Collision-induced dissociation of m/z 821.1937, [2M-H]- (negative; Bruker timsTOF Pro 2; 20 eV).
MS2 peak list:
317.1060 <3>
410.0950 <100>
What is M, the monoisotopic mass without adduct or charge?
411.1013
What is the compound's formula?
C16H18FN5O5S
